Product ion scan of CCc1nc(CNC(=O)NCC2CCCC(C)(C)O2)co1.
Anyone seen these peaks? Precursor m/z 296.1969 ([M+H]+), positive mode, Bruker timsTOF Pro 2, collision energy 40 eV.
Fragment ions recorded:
(81.0704 0.023)(C6H9+) (82.0659 0.452)(C5H8N+) (109.1022 0.120)(C8H13+) (110.0608 1.000)(C6H8NO+) (127.0876 0.075)(C6H11N2O+) (144.1387 0.035)(C8H18NO+)
